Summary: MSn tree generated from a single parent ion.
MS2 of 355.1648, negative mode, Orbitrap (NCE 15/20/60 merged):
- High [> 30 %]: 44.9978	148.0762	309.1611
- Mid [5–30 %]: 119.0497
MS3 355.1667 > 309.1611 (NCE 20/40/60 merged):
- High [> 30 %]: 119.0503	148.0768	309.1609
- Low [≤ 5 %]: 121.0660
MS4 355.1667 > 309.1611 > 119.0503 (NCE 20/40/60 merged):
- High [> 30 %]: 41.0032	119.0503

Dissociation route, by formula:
C20H23N2O4- -(CH2O2)-> C19H21N2O2- -(C11H14N2O)-> C8H7O-
{"adduct": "[M+HCOO]-", "formula": "C19H22N2O2", "smiles": "Cc1cccc(CCNC(=O)N2CCc3ccc(O)cc3C2)c1"}
